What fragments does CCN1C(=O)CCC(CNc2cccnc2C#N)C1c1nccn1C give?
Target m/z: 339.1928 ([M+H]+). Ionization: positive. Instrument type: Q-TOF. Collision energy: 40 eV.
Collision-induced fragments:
mz,intensity,formula
83.0605,15,C4H7N2+
121.0763,27,C7H9N2+
126.0916,48,C7H12NO+
132.0556,23,C7H6N3+
133.0764,21,C8H9N2+
135.0919,30,C8H11N2+
163.0868,100,C9H11N2O+
208.1448,17,C11H18N3O+
CCS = 178.3
